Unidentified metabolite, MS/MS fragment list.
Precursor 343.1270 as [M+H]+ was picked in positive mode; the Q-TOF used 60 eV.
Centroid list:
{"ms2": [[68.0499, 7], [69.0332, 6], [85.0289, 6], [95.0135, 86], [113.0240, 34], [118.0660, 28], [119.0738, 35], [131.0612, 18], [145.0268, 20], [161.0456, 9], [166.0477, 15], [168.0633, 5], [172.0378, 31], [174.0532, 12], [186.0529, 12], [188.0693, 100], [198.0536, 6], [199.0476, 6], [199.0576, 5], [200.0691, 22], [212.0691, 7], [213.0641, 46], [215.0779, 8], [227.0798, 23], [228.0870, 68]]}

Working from [M+H]+: M = 343.1270 - 1.0073 = 342.1197 Da.
Taking C16H17F3N2O3 from the 74 candidates at 10 ppm (+1.7 ppm error, RDBE 8).
Peak-by-peak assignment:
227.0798 C11H10F3N2+, loss of C5H8O3
213.0641 C10H8F3N2+, loss of C6H10O3
188.0693 C9H9F3N+, loss of C7H9NO3
172.0378 C8H5F3N+, loss of C8H13NO3
113.0240 C5H5O3+, loss of C11H13F3N2
Matched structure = 1-{4-[4-(trifluoromethyl)phenyl]piperazine-1-carbonyl}cyclopropane-1-carboxylic acid, C16H17F3N2O3, O=C(O)C1(C(=O)N2CCN(c3ccc(C(F)(F)F)cc3)CC2)CC1
